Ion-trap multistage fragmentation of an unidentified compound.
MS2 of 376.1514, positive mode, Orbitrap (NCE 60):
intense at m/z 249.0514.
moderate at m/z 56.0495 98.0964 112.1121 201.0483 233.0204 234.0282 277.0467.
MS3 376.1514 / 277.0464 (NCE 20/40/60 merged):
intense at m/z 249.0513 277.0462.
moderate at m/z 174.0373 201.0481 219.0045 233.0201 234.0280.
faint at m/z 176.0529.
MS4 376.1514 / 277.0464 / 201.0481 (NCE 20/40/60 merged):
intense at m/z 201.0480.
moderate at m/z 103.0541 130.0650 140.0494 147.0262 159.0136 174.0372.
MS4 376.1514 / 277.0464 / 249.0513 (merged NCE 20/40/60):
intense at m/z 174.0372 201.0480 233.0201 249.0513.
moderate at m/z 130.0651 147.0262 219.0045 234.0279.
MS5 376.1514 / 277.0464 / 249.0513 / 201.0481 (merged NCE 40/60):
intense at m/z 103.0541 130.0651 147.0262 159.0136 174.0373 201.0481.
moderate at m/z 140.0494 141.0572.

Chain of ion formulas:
C19H26N3OS2+, minus C6H13N gives C13H13N2OS2+, minus C2H4OS gives C11H9N2S+
C19H26N3OS2+, minus C6H13N gives C13H13N2OS2+, minus CO gives C12H13N2S2+, minus CH4S gives C11H9N2S+
{"adduct": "[M+H]+", "formula": "C19H25N3OS2", "smiles": "C1CC(C)Cc2sc3ncnc(SCC(=O)N4CCC(C)CC4)c3c21"}
